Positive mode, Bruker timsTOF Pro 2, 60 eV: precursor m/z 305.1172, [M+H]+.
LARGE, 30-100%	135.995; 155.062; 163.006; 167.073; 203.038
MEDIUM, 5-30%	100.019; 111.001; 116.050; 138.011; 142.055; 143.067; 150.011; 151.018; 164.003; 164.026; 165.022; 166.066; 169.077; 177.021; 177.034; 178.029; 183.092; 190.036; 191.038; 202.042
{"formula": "C15H17ClN4O", "groups": "aniline nitrogen, nitrile, urea, benzene ring, piperidine, aryl chloride", "smiles": "N#Cc1cc(Cl)ccc1N1CCCC(N2CCNC2=O)C1"}
